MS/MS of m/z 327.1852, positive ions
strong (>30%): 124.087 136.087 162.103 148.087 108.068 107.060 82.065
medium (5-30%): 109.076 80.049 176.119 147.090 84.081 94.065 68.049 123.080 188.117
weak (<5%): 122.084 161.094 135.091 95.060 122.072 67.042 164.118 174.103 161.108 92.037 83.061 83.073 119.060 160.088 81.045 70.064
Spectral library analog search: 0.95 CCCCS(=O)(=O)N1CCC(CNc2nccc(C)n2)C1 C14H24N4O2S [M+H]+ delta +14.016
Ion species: [M+H]+
Possible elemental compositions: C15H26N4O2S (+0.8 ppm), C12H27FN4O3S (-2.7 ppm), C20H23FN2O (-4.7 ppm), C14H30O6S (+4.9 ppm), C15H31FO2S2 (+9.1 ppm); 29 CHNOPSFCl formulas within 10 ppm
Assigned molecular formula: C15H26N4O2S
Major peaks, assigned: 162.103 C9H12N3+, 148.087 C8H10N3+, 136.087 C7H10N3+, 124.087 C6H10N3+, 109.076 C6H9N2+, 108.068 C6H8N2+, 107.060 C6H7N2+, 82.065 C5H8N+
What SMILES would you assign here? CCCCS(=O)(=O)N1CCC(CNc2ncc(C)c(C)n2)C1
Instrument: Bruker timsTOF Pro 2
CE: 60 eV
CCS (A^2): 176.1
